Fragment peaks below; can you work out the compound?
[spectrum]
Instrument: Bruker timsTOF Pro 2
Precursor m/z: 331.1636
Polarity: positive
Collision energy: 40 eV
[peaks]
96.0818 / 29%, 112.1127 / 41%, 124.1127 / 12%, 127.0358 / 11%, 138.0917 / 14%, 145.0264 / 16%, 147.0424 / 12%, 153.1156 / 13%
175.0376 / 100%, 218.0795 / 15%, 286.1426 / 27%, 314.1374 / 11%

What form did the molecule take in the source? [M+H]+. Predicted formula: C16H21F3N2O2. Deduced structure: CC(N)C1CCCN(C(=O)COc2cccc(C(F)(F)F)c2)C1.
